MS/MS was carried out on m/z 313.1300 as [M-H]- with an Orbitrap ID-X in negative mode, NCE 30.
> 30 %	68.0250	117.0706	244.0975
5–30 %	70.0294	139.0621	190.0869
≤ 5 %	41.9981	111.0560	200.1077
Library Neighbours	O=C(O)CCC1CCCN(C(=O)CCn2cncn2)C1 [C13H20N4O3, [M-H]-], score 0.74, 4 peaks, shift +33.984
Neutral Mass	314.1379
Formula	C16H18N4O3
Diagnostic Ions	41.9981 = cyanate
Smiles	O=C(O)C1CN(C(=O)CCn2ccnn2)CC1c1ccccc1
